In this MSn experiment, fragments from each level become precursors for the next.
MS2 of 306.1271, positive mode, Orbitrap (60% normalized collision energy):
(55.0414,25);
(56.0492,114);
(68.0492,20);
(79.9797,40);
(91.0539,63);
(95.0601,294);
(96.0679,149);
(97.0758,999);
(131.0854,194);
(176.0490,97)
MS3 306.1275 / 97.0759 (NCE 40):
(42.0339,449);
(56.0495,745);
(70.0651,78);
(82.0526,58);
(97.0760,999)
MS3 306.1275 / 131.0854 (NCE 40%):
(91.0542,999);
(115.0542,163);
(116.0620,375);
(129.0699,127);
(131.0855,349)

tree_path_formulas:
C15H20N3O2S+, minus C10H11NO2S gives C5H9N2+
C15H20N3O2S+, minus C5H9N3O2S gives C10H11+
- Which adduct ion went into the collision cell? [M+H]+
- So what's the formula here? C15H19N3O2S
- Best-matching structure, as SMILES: Cc1ccc2c(c1)CCC2NS(=O)(=O)c1c(C)cnn1C
